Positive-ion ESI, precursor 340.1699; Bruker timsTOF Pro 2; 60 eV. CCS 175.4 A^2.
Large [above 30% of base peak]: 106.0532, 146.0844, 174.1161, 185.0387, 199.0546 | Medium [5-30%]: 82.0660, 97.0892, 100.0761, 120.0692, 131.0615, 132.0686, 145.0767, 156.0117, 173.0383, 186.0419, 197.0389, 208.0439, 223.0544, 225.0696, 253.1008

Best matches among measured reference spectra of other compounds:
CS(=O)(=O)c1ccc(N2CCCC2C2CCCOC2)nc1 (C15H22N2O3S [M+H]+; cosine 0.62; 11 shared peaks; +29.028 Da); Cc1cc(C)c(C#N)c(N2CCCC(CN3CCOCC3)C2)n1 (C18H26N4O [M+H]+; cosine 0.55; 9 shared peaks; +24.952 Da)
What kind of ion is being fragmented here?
[M+H]+
Elemental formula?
C16H25N3O3S
What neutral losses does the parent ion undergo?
C4H9NO (morpholine) to 253.1008
Enter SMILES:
CS(=O)(=O)c1ccc(N2CCC(CN3CCOCC3)CC2)nc1
